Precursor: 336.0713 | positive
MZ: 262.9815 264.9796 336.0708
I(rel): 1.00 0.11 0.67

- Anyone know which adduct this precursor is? [M+H]+
- MolecularFormula: C15H18BrN3O
- NEUTRAL_LOSSES: C4H11N (diethylamine) to 262.9815
- Which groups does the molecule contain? urea, benzene ring, pyridine, aryl bromide
- Output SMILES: CCN(CC)C(=O)NCc1cc2cccnc2cc1Br
- Which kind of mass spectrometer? Bruker timsTOF Pro 2
- CE: 20 eV
- CCS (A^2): 173.1
